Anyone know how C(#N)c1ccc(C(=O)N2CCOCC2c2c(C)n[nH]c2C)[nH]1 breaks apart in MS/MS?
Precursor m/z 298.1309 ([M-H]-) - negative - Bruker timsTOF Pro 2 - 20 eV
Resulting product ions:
strong (>30%): 160.052 [C8H6N3O-] 298.131 [C15H16N5O2-]
medium (5-30%): 137.072 [C7H9N2O-] 202.062 [C10H8N3O2-]
weak (<5%): 91.031 [C5H3N2-] 135.020 178.062 [C8H8N3O2-]
